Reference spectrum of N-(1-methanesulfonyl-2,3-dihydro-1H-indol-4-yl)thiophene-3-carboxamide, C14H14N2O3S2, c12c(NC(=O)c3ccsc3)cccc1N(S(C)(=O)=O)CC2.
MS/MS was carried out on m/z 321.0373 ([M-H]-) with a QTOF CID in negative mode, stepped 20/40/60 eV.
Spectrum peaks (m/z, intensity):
mz;norm. int. (%)
157.0410;18
198.0367;4
207.0527;4
241.0441;100
242.0493;61
243.0613;5
321.0370;62
Ion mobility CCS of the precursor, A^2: 191.1
